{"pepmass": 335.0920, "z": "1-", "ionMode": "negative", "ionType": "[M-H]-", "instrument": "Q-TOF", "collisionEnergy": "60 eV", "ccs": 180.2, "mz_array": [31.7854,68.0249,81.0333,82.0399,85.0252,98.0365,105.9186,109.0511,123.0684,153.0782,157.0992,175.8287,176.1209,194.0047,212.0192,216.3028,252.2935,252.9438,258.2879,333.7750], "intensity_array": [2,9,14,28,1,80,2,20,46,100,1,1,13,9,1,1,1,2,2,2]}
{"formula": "C15H17ClN4O3", "groups": "amide, methoxy, benzene ring, aryl chloride", "smiles": "COc1cc(CC(=O)NC2CCOC2c2ncn[nH]2)ccc1Cl"}
